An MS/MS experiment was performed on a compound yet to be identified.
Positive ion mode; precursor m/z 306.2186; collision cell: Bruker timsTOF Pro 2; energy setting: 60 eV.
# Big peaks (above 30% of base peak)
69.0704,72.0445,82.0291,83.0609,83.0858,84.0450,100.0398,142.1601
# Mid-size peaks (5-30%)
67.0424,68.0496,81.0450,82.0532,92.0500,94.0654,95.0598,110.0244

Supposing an [M+H]+ ion, M works out to 306.2186 - 1.0073 = 305.2113 Da.
Note: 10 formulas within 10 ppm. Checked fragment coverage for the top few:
C14H28FN3O3 -0.5 ppm, 76%
C17H27N3O2 +3.3 ppm, 98%
C10H24FN9O +8.3 ppm, 80%
The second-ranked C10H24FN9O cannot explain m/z 110.0244, whereas C17H27N3O2 assigns it as C5H4NO2+.
Note: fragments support C17H27N3O2 best. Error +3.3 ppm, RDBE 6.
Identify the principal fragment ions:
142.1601 C9H20N+, loss of C8H8N2O2
84.0450 C4H6NO+, loss of C13H22N2O
83.0858 C6H11+, loss of C11H17N3O2
83.0609 C4H7N2+, loss of C13H21NO2
82.0291 C4H4NO+, loss of C13H24N2O
72.0445 C3H6NO+, loss of C14H22N2O
69.0704 C5H9+, loss of C12H19N3O2
Bond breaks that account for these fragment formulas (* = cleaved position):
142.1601 *N1CCCCC1CC(C)C
83.0858 *CC(*)CC(C)C
69.0704 *C(*)CC(C)C
Solution: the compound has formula C17H27N3O2 and SMILES CC(C)CC1CCCCN1C(=O)CCc1nc(C2CC2)no1.
